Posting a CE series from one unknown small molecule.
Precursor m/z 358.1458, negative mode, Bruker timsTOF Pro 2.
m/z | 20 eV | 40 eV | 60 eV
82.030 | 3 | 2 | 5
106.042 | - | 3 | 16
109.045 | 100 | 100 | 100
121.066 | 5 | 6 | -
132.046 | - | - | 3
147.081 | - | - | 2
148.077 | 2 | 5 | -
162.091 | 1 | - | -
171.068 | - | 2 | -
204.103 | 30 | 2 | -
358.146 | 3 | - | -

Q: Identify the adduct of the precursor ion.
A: [M-H]-
Q: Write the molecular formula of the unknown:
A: C20H22FNO4
Q: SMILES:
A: COc1cccc(C(C(=O)O)N2CCC(O)(Cc3ccc(F)cc3)C2)c1
